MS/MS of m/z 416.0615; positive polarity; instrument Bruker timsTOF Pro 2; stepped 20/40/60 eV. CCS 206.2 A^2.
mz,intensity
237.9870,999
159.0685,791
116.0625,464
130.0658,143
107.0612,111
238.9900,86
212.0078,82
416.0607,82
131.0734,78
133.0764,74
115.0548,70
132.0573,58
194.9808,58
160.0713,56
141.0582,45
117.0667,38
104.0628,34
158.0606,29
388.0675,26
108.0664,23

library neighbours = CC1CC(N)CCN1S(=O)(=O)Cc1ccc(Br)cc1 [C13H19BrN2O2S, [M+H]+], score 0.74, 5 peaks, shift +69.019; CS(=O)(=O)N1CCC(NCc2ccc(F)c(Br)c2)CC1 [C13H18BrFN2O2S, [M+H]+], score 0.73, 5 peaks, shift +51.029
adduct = [M+H]+
formula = C19H18BrN3O3
precursor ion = C19H19BrN3O3+
groups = amide; benzene ring; aryl bromide
smiles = C1CN(C(=O)C(=O)Nc2ccc(NC(C)=O)cc2)Cc2ccc(Br)cc21
